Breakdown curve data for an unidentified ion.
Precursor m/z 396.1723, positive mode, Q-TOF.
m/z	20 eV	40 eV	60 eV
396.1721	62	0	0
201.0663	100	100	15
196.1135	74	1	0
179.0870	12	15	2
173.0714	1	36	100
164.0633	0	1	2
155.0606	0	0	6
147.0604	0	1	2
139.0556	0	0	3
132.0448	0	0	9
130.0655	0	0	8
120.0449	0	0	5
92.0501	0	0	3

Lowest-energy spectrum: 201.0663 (C11H9N2O2+) on top. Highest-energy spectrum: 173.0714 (C10H9N2O+) on top.
PRECURSOR_TYPE: [M+H]+. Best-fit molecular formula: C22H22FN3O3. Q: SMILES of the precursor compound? COc1ccc(C2CCCN2C(=O)CCc2nc3ccccc3c(=O)[nH]2)cc1F.
